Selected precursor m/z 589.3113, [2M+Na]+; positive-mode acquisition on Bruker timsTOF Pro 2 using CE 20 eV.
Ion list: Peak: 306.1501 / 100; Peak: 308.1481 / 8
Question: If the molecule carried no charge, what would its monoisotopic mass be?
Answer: 283.1606
Question: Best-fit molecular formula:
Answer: C15H25NO2S
Question: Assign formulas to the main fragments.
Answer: 306.1501 C15H25NNaO2S+
